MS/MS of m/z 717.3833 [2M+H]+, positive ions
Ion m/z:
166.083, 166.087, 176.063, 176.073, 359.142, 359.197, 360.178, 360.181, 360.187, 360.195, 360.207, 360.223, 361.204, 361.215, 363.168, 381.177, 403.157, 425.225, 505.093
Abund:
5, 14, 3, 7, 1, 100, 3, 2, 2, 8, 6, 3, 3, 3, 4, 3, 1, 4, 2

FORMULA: C20H26N2O4
FRAGMENTS: 359.197 C20H27N2O4+, 166.087 C9H12NO2+
SMILES: C1CC2CC1CC2CCNC(=O)C(=O)Nc1ccc2c(c1)OCCCO2
INSTRUMENT: Bruker timsTOF Pro 2
COLLISION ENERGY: 40 eV
